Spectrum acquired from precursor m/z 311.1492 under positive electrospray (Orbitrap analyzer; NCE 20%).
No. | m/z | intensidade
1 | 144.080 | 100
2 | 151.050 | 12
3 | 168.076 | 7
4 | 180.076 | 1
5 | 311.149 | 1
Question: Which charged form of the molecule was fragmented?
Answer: [M+H]+
Question: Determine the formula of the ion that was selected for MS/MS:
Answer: C17H19N4O2+
Question: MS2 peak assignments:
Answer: 168.076 C7H10N3O2+, 151.050 C7H7N2O2+, 144.080 C10H10N+
Question: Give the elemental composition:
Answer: C17H18N4O2
Question: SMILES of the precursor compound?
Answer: Cc1cc2cc(CNC(=O)c3cnn4c3OCCC4)ccc2[nH]1
